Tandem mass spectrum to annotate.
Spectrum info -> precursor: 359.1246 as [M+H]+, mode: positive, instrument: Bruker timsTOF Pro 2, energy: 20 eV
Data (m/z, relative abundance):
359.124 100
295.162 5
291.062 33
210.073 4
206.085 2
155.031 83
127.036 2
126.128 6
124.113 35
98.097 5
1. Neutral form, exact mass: 358.1163
2. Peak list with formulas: 291.062 C11H13F2N2O3S+; 210.073 C11H10F2NO+; 155.031 C8H5F2O+
3. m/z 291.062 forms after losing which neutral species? C5H8
4. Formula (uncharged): C16H20F2N2O3S
5. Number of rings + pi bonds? 7
6. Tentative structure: O=C(c1ccc(C(F)F)cc1)N1CC(S(=O)(=O)NC2CCCC2)C1
